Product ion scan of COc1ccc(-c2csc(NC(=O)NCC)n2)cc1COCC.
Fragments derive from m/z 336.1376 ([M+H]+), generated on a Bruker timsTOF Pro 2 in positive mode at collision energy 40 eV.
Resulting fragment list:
> 147.027 15
> 149.043 9
> 150.014 5 C6H4N3S+
> 160.078 3
> 162.038 4 C9H8NS+
> 164.030 3
> 165.038 7
> 177.037 8
> 189.049 100 C10H9N2S+
> 191.059 26
> 192.044 19
> 193.065 3
> 205.044 3 C10H9N2OS+
> 206.052 16 C10H10N2OS+
> 207.058 21 C10H11N2OS+
> 215.028 17 C11H7N2OS+
> 219.059 46 C11H11N2OS+
> 235.091 11 C12H15N2OS+
> 245.038 8 C12H9N2O2S+
> 265.100 24 C13H17N2O2S+
Ion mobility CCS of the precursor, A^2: 186.5
